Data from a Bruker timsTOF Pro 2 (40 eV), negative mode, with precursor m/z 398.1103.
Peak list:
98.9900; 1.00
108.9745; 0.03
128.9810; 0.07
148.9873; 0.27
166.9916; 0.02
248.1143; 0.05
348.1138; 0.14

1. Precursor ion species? [M-H]-
2. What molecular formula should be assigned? C16H19F2N5O3S
3. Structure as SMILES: c1(NC(=O)c2sccc2OC(F)F)ncn(CC(=O)N2CCCCCC2)n1
4. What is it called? N-{1-[2-(azepan-1-yl)-2-oxoethyl]-1H-1,2,4-triazol-3-yl}-3-(difluoromethoxy)thiophene-2-carboxamide
